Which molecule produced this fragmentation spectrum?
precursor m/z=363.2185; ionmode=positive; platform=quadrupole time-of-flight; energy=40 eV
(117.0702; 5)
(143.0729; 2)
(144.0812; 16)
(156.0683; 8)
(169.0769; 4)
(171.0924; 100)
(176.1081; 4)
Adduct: [M+H]+
Formula: C22H26N4O
Smiles: CC(NCc1cccc(N2CCOCC2)c1)c1ccc(-n2ccnc2)cc1
Name: {1-[4-(1H-imidazol-1-yl)phenyl]ethyl}({[3-(morpholin-4-yl)phenyl]methyl})amine
